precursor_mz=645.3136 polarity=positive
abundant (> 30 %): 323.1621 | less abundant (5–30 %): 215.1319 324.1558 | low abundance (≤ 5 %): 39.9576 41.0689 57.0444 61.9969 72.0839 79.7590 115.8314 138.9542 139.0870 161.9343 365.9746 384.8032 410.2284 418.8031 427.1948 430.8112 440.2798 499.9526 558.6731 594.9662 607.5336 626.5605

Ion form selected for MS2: [2M+H]+
What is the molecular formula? C17H18N6O
Candidate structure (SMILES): Cc1cc(C(=O)N2CCn3c(Cc4ccccc4)nnc3C2)[nH]n1
Instrument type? Bruker timsTOF Pro 2
Which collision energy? 40 eV
Collision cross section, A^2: 257.7
